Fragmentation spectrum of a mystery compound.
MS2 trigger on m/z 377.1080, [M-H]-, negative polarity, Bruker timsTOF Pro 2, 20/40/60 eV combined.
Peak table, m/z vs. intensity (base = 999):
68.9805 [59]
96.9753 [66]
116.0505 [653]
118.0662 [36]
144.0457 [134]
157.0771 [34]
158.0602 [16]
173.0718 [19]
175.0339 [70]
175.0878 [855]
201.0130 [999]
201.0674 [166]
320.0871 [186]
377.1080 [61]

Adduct [M-H]- -> M = 377.1080 + 1.0073 = 378.1153 Da
How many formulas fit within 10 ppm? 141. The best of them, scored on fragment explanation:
C11H20FN8O2PS +0.3 ppm, 100%
C20H18N4O2S +0.6 ppm, 100%
C10H16F2N10O2S +1.7 ppm, 100%
C17H19FN4O3S -2.4 ppm, 100%
Rather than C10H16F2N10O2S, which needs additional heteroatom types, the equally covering C20H18N4O2S is selected (+0.6 ppm, RDBE 14).
Main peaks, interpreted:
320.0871 C18H14N3OS-, loss of C2H3NO
201.0674 C11H9N2O2-, loss of C9H8N2S
201.0130 C10H5N2OS-, loss of C10H12N2O
175.0878 C10H11N2O-, loss of C10H6N2OS
175.0339 C9H7N2S-, loss of C11H10N2O2
144.0457 C9H6NO-, loss of C11H11N3OS
116.0505 C8H6N-, loss of C12H11N3O2S
Product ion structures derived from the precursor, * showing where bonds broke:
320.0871 *C1Cc2ccccc2N1C(=O)Cc1csc(-c2cccnc2)n1
201.0674 *C(=O)N1c2ccccc2CC1C(=O)NC
201.0130 *C(=O)Cc1csc(-c2cccnc2)n1
175.0878 *N1c2ccccc2CC1C(=O)NC
With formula C20H18N4O2S, the structure that explains the spectrum is CNC(=O)C1Cc2ccccc2N1C(=O)Cc1csc(-c2cccnc2)n1.
